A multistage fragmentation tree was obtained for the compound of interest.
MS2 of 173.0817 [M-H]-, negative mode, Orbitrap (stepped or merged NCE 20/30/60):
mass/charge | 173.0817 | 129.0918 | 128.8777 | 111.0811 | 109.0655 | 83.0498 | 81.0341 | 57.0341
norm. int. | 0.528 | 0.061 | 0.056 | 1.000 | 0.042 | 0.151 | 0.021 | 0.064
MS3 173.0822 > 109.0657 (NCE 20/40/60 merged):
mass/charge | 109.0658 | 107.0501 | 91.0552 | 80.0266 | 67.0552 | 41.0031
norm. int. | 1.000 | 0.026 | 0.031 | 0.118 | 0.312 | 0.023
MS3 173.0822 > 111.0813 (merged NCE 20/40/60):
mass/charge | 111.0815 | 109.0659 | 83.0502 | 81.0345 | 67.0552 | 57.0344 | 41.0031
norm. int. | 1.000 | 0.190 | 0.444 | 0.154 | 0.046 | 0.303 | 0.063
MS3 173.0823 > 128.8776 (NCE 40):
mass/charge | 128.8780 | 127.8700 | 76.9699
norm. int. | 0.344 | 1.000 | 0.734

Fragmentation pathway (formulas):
C8H13O4- -(CH4O3)-> C7H9O-
C8H13O4- -(CH2O3)-> C7H11O-
Formula: C8H14O4
Smiles: O=C(O)CCCCCCC(=O)O
Name: Octanedioic acid
